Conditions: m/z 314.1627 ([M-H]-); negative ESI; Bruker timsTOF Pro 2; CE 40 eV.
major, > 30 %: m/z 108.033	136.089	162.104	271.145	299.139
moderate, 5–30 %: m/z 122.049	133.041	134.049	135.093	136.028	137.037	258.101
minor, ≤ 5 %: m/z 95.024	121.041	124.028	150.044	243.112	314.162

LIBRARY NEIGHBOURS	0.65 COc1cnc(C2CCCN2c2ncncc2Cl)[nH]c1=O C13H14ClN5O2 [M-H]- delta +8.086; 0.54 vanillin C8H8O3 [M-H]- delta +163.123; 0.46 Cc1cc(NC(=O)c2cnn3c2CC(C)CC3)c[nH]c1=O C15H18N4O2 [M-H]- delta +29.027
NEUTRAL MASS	315.1695
FORMULA	C16H21N5O2
SMILES	COc1cnc(C2CCCN2c2ccnc(C(C)C)n2)[nH]c1=O
NAME	5-methoxy-2-{1-[2-(propan-2-yl)pyrimidin-4-yl]pyrrolidin-2-yl}-3,4-dihydropyrimidin-4-one
